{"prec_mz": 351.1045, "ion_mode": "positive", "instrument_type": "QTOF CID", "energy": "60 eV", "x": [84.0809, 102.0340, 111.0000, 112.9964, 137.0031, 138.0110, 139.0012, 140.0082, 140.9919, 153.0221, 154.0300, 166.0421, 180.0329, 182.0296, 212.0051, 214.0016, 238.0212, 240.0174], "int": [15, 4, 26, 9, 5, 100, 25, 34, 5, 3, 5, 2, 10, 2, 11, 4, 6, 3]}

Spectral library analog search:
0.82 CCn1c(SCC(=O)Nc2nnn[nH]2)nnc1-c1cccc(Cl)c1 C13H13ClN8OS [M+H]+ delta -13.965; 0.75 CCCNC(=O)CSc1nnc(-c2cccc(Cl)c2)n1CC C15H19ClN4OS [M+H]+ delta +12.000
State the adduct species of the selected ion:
[M+H]+
Empirical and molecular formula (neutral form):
C16H19ClN4OS
What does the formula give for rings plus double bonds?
9
Functional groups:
amide; thioether; benzene ring; aryl chloride
Top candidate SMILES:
CCn1c(SC(C)C(=O)NC2CC2)nnc1-c1cccc(Cl)c1
Name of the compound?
2-{[5-(3-chlorophenyl)-4-ethyl-4H-1,2,4-triazol-3-yl]sulfanyl}-N-cyclopropylpropanamide
